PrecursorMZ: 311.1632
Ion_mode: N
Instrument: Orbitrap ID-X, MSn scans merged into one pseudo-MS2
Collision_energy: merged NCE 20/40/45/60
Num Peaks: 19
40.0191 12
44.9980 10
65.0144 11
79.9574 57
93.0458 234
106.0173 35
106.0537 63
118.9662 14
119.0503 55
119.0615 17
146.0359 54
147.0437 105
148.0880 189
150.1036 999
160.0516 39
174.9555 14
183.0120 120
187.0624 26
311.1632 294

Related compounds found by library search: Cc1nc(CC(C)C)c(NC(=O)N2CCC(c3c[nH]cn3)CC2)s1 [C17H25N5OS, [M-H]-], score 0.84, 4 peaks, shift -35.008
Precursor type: [M-H]-
Candidate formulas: C16H20N6O (+2.0 ppm), C14H25N4O2P (-3.3 ppm), C16H28N2S2 (+3.5 ppm); 15 CHNOPSFCl formulas within 5 ppm
Empirical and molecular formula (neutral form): C16H20N6O
Which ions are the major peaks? 150.1036 C8H12N3-; 148.0880 C8H10N3-; 93.0458 C5H5N2-
Can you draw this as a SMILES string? c1(C2CCN(Cc3nc4nc(OC)ccc4[nH]3)CC2)ncc[nH]1
